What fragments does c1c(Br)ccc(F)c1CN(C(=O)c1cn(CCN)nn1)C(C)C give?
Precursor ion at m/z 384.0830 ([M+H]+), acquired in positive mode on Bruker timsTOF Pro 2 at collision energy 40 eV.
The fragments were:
s [30-100%]: [186.9558 [C7H5BrF+]]
m [5-30%]: [111.0559 161.0642 239.9826 [C10H8BrFN+]]
w [0-5%]: [108.0374 [C7H5F+]]
